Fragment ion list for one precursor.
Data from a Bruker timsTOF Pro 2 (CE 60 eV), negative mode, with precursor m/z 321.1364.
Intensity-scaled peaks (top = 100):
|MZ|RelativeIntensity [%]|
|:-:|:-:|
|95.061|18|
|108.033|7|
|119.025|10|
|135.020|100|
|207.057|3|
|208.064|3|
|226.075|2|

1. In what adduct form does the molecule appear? [M-H]-
2. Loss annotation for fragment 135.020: C12H14N2
3. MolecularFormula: C18H18N4O2
4. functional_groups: amide; benzene ring; pyridine; pyrazole
5. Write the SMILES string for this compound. Cc1cc(C)n(Cc2cccc(C(=O)Nc3cnccc3O)c2)n1
6. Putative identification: 3-[(3,5-dimethyl-1H-pyrazol-1-yl)methyl]-N-(4-hydroxypyridin-3-yl)benzamide
